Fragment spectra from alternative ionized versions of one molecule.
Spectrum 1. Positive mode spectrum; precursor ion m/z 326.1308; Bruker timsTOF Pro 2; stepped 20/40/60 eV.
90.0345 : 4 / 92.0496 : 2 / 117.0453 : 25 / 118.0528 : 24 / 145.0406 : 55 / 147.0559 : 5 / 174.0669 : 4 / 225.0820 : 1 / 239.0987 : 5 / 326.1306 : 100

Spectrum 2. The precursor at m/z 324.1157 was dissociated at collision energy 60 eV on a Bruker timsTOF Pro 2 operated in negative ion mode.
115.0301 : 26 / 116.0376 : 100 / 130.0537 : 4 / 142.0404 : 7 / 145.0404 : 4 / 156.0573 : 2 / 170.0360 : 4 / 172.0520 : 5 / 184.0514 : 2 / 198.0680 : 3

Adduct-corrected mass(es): 325.1235 from 326.1308 as [M+H]+, 325.1230 from 324.1157 as [M-H]-.
1. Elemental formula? C18H16FN3O2
2. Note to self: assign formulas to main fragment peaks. from the [M-H]- precursor, 172.0520 C9H6N3O-; 170.0360 C9H4N3O-; 142.0404 C8H4N3-; 116.0376 C7H4N2-; 115.0301 C7H3N2-
3. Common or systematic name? 5-[2-(4-fluorophenyl)morpholine-4-carbonyl]-1H-1,3-benzodiazole
4. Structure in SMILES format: O=C(c1ccc2[nH]cnc2c1)N1CCOC(c2ccc(F)cc2)C1
